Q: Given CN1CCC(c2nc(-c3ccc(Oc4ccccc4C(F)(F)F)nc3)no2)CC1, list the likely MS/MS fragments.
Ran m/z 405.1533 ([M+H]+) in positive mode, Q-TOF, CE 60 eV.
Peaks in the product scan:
98.097 100
108.081 65
126.092 53
93.058 44
70.065 28
98.060 18
96.081 13
260.064 11
106.066 11
107.073 11
82.065 9
245.052 6
240.057 6
92.050 6
169.053 5
83.073 5
Collision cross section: 199.8
